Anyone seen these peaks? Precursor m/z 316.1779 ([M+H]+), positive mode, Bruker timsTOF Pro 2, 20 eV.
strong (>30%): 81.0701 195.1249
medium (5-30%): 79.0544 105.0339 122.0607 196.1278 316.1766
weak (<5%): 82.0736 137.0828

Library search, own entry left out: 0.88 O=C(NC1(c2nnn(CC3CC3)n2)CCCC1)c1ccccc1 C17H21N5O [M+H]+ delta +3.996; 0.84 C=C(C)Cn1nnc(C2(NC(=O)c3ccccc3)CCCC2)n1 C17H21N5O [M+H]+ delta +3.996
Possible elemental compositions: C16H21N5O2 (+3.5 ppm), C12H26FNO7 (+4.1 ppm), C11H22ClN9 (+6.2 ppm), C13H25N5O2S (-7.2 ppm); 23 CHNOPSFCl formulas within 10 ppm
Which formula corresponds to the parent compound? C16H21N5O2
Formula, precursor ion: C16H22N5O2+
What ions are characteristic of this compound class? 105.0339 = benzoyl
SMILES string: O=C(NC1(c2nnn(CCOC)n2)CCCC1)c1ccccc1
